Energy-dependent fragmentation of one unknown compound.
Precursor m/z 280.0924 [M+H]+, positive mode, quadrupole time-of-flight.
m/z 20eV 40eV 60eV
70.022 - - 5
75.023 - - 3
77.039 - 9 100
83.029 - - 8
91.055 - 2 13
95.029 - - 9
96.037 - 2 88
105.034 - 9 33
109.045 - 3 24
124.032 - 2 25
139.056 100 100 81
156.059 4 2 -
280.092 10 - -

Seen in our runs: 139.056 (C8H8FO+) tops the low-energy scan, 77.039 (C6H5+) tops the high-energy scan.
{"fragments": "139.056 C8H8FO+, 109.045 C7H6F+, 105.034 C7H5O+, 96.037 C6H5F+, 91.055 C7H7+, 77.039 C6H5+", "formula": "C13H14FN3OS", "smiles": "COc1ccc(CSc2nc(C)cc(N)n2)cc1F", "name": "2-{[(3-fluoro-4-methoxyphenyl)methyl]sulfanyl}-6-methylpyrimidin-4-amine"}
